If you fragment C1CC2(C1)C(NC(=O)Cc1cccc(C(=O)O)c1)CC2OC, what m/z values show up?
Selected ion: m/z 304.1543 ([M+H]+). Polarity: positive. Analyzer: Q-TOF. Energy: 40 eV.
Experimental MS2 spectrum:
Strong:
77.039	91.054	93.070	110.097	135.044
Medium:
79.055	82.065	162.055
Weak:
95.074	95.086	107.049	134.060
